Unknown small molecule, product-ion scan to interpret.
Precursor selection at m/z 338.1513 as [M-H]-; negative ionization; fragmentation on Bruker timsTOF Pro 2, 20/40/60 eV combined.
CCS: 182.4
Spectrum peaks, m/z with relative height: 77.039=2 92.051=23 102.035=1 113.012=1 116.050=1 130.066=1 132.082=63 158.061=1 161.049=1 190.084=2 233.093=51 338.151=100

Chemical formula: C19H21N3O3
Please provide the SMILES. O=C(NCCc1ccccn1)C1COCC(=O)N1Cc1ccccc1
